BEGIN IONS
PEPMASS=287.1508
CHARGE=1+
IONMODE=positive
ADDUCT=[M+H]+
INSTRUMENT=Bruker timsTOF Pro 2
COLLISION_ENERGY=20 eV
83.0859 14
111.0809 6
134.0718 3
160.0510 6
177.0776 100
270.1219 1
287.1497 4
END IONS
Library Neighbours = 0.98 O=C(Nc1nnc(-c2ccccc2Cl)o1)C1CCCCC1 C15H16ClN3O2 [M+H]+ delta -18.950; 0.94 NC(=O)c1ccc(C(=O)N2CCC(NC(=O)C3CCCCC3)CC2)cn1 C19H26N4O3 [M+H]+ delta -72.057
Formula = C15H18N4O2
Fragments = 177.0776 C8H9N4O+; 160.0510 C8H6N3O+; 83.0859 C6H11+
Smiles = NC(=O)Nc1ccc(-c2noc(CC3CCCC3)n2)cc1
